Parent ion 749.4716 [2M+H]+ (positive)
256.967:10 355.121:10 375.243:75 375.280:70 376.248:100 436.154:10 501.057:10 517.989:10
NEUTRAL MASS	374.2318
FORMULA	C20H30N4O3
INSTRUMENT	Bruker timsTOF Pro 2
COLLISION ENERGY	40 eV
CCS	280.9
